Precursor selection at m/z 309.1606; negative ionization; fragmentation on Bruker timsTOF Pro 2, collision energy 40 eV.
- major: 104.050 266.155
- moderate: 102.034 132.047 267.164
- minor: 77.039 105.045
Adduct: [M-H]-
Formula: C19H22N2O2
Smiles: CC(C)Cc1ccc(C(=O)NC(C(N)=O)c2ccccc2)cc1
Name: 2-{[4-(2-methylpropyl)phenyl]formamido}-2-phenylacetamide
